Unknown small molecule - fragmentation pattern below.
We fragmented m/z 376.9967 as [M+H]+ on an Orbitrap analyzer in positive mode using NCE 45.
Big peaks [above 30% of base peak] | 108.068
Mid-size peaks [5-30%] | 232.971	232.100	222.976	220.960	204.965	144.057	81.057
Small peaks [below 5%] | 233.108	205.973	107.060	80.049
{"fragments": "205.973 C10H7Br+; 204.965 C10H6Br+; 108.068 C6H8N2+; 107.060 C6H7N2+; 80.049 C5H6N+", "formula": "C16H13BrN2O2S", "smiles": "Cc1cccc(NS(=O)(=O)c2ccc(Br)c3ccccc23)n1"}
